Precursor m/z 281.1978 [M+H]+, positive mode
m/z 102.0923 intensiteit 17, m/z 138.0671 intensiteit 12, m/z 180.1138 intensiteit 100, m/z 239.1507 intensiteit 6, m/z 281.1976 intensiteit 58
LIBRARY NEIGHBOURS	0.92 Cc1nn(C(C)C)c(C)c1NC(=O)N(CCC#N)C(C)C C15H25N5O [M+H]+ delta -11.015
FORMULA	C14H24N4O2
FRAGMENTS	239.1507 C11H19N4O2+, 180.1138 C9H14N3O+, 138.0671 C6H8N3O+, 102.0923 C5H12NO+
RDBE	5
SMILES	Cc1nn(C(C)C)c(C)c1NC(=O)N1CCCC1CO
NAME	(2S)-N-[3,5-dimethyl-1-(propan-2-yl)-1H-pyrazol-4-yl]-2-(hydroxymethyl)pyrrolidine-1-carboxamide
INSTRUMENT	Bruker timsTOF Pro 2
COLLISION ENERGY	20 eV
CCS	171.2
